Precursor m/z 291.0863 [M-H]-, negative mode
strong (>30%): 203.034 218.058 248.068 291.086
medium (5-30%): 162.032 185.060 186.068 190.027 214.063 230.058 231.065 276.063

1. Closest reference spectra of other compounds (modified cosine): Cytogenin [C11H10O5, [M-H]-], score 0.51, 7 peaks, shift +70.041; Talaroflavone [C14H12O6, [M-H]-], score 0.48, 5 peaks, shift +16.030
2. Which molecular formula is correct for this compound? C15H16O6
3. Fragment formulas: 248.068 C13H12O5-, 218.058 C12H10O4-, 203.034 C11H7O4-
4. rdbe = 8
5. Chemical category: Benzopyrans / 2-benzopyrans
6. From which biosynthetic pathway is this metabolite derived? Shikimates and Phenylpropanoids; Coumarins
7. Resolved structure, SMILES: COc1cc(O)c2c(c1)C1=CC(O)C(O)CC1(C)OC2=O
8. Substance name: Altenuene
9. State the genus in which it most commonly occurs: Alternaria
10. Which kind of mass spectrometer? Orbitrap ID-X
11. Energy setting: NCE 45
